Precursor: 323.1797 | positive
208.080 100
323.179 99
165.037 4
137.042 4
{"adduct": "[M+H]+", "candidate_formulas": "C17H23F5 (+1.3 ppm), C15H31O3PS (-2.3 ppm), C17H26N2O2S (+2.9 ppm), C18H27O3P (+8.2 ppm), C12H24F2N6S (-8.4 ppm); 29 CHNOPSFCl formulas within 10 ppm", "formula": "C17H26N2O2S", "fragments": "208.080 C11H14NOS+, 165.037 C9H9OS+, 137.042 C8H9S+", "smiles": "Cc1ccc(C2CC2C(=O)NCCN2CC(C)OC(C)C2)s1", "instrument": "Bruker timsTOF Pro 2", "collision_energy": "20 eV", "ccs": "185.3"}
